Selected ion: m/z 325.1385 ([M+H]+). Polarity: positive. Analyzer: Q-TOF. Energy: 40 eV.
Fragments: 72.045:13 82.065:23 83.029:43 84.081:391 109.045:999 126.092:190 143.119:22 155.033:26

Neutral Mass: 324.1308
Precursor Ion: C16H22FN2O2S+
Fragments: 126.092 C7H12NO+, 109.045 C7H6F+, 84.081 C5H10N+
Diagnostic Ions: 109.045 = fluorobenzyl, 84.081 = tetrahydropyridinium (piperidine type)
Formula: C16H21FN2O2S
Rdbe: 7
Groups: amide; thioether; benzene ring; piperidine; aryl fluoride
Smiles: C(SCc1cccc(F)c1)C(=O)NC1CCN(C(C)=O)CC1
